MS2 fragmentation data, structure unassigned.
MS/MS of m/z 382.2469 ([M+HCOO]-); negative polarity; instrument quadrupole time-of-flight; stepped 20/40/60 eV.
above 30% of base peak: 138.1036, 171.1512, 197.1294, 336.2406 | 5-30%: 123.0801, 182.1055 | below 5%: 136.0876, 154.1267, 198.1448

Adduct [M+HCOO]- -> M = 382.2469 - 44.9982 = 337.2487 Da
formula_candidates=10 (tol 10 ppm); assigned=C17H31N5O2; error=+2.7 ppm; rdbe=5
Which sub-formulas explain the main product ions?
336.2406 C17H30N5O2-, loss of formic acid from the adduct (CH2O2)
197.1294 C10H17N2O2-, loss of C8H15N3O2
171.1512 C9H19N2O-, loss of C9H13N3O3
138.1036 C7H12N3-, loss of C11H20N2O4
123.0801 C8H11O-, loss of C10H21N5O3
Bond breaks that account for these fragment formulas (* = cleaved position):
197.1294 *C(=O)NC(C)(C)C(=O)NCC(C)(C)C
171.1512 *NC(C)(C)C(=O)NCC(C)(C)C
138.1036 *Nc1cc(CCC)nn1C
Formula C17H31N5O2 - structure n1c(CCC)cc(NC(=O)NC(C)(C)C(=O)NCC(C)(C)C)n1C.
